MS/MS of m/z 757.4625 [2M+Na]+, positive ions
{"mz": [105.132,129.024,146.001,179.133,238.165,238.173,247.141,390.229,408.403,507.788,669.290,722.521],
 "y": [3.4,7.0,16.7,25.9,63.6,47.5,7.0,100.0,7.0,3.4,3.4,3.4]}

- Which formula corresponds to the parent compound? C21H29N5O
- Precursor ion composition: C42H58N10NaO2+
- What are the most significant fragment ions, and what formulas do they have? 238.165 C11H20N5O+
- IHD? 10
- Putative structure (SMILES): Cc1cc(N2CCN(CC(=O)N(C)C3CCCc4ccccc43)CC2)n[nH]1
- MS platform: Bruker timsTOF Pro 2
- CE: 60 eV
- CCS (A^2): 268.6
